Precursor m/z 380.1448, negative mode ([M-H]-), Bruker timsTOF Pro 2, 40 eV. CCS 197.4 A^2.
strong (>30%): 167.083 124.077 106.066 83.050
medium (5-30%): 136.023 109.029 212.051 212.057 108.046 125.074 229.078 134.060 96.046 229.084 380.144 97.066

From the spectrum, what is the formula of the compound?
C21H23N3O2S
Identify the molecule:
3-(3,5-dimethyl-1,2-oxazol-4-yl)-N-(2-phenyl-4,5,6,7-tetrahydro-1,3-benzothiazol-7-yl)propanamide
Any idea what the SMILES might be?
Cc1noc(C)c1CCC(=O)NC1CCCc2nc(-c3ccccc3)sc21
